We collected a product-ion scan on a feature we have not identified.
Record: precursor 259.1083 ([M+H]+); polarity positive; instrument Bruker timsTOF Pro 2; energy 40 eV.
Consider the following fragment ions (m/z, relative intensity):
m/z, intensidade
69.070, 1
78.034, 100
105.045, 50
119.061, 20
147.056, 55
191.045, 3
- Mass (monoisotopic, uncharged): 258.1004
- Formula, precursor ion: C14H15N2O3+
- Exercise: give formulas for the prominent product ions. 147.056 C8H7N2O+; 119.061 C7H7N2+
- Formula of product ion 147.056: C8H7N2O+
- To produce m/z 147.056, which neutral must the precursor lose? C6H8O2
- What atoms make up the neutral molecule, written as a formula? C14H14N2O3
- Rings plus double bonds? 9
- Substructure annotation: ester, pyridine, pyrimidine
- Enter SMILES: C=C(C)CCOC(=O)c1cnc2ccccn2c1=O
